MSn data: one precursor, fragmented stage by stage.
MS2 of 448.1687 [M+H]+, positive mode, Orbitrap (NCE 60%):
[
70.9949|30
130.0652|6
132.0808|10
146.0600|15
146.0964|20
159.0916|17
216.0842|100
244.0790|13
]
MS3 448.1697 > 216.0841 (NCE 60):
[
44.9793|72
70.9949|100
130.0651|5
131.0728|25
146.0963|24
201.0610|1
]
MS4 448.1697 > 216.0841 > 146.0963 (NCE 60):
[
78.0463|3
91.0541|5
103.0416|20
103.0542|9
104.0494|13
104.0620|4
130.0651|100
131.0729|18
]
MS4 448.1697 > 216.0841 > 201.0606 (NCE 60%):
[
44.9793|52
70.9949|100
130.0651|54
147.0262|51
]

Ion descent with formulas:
C25H26N3O3S+ -(C12H12N2O3)-> C13H14NS+ -(C3H2S)-> C10H12N+
C25H26N3O3S+ -(C12H12N2O3)-> C13H14NS+ -(CH3)-> C12H11NS+
{"formula": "C25H25N3O3S", "smiles": "CC(C)c1ccc(-c2nc(CC(=O)NC(Cc3c[nH]c4ccccc34)C(=O)O)cs2)cc1"}
